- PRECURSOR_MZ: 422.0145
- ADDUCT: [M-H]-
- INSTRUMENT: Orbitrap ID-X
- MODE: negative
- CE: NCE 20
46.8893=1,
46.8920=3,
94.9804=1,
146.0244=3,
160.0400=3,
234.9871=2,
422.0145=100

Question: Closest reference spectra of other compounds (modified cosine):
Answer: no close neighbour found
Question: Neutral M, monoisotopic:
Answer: 423.0219
Question: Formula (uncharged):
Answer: C20H14BrN3O3
Question: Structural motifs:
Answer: amide; imide; benzene ring; pyridine; aryl bromide
Question: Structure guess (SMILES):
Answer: Cc1cc(NC(=O)CN2C(=O)c3ccccc3C2=O)c2cc(Br)ccc2n1
